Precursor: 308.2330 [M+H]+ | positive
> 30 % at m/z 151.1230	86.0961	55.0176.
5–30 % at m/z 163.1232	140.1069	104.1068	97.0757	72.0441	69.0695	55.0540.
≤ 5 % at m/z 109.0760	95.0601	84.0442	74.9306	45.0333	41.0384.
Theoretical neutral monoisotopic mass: 307.2260
Possible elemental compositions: C17H29N3O2 (-0.8 ppm), C12H30ClN7 (+2.0 ppm), C14H30FN3O3 (-4.5 ppm); 5 CHNOPSFCl formulas within 5 ppm
What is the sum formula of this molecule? C17H29N3O2
Label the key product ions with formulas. 151.1230 C9H15N2+; 86.0961 C5H12N+; 72.0441 C3H6NO+; 69.0695 C5H9+; 55.0176 C3H3O+
How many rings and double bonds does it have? 5
Annotated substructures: amide, alcohol, pyrazole
Report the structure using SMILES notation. C=C(C)Cc1c(C)nn(CCC(=O)NC(CO)C(C)C)c1C
Instrument: Orbitrap ID-X
Collision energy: NCE 60
